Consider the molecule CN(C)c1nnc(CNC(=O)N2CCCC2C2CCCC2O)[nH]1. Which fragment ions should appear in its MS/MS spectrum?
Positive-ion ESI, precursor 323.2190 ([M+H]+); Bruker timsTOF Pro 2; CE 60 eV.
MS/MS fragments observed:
Ion m/z,relative abundance
70.066,165
71.061,248
77.039,123
79.055,118
91.055,91
93.070,136
95.086,63
98.060,106
110.097,108
114.055,71
125.083,1000
138.128,254
Ion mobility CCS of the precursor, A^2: 178.3
